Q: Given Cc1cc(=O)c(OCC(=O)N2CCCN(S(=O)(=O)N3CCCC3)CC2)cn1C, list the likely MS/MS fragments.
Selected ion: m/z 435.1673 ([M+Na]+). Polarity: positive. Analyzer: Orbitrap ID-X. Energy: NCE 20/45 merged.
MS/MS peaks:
s > 30 % at m/z 161.0447; 202.0474 [C9H9NNaO3+].
m 5–30 % at m/z 174.0525 [C8H9NNaO2+]; 435.1672 [C18H28N4NaO5S+].
w ≤ 5 % at m/z 162.0524 [C7H9NNaO2+]; 163.0842 [C7H12N2NaO+].
